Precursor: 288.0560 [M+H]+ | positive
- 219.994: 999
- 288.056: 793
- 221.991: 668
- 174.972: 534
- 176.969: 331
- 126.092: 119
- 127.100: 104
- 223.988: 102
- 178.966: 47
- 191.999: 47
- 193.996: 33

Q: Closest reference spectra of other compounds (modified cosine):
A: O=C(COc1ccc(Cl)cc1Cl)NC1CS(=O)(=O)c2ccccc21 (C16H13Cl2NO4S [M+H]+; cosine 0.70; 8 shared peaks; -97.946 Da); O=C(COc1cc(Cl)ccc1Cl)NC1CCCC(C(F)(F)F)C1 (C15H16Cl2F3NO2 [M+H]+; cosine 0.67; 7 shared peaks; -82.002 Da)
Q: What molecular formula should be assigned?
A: C13H15Cl2NO2
Q: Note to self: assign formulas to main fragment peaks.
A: 219.994 C8H8Cl2NO2+, 191.999 C7H8Cl2NO+, 174.972 C7H5Cl2O+, 127.100 C7H13NO+, 126.092 C7H12NO+
Q: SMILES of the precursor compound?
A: O=C(COc1cc(Cl)ccc1Cl)NC1CCCC1
Q: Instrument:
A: Bruker timsTOF Pro 2
Q: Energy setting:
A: 20 eV
Q: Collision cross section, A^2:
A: 166.3
